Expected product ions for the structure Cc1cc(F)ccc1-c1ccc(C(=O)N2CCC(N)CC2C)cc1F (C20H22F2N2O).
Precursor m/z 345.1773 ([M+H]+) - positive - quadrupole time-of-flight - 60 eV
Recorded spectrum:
170.0534:4 183.0609:100[C13H8F+] 188.0437:57[C12H6F2+] 201.0515:20[C13H7F2+] 202.0590:9[C13H8F2+] 203.0675:11[C13H9F2+] 231.0631:13[C14H9F2O+]
CCS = 187.1
